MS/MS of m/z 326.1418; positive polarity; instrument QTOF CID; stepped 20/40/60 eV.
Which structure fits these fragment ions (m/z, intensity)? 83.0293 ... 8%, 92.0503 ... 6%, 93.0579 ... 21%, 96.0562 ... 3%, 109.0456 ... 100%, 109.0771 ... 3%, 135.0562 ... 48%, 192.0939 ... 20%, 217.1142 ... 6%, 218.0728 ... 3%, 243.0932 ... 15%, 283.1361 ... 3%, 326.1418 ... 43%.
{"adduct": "[M+H]+", "formula": "C17H16FN5O", "smiles": "O=C(NCc1cccnc1)Nc1ccnn1Cc1ccccc1F"}
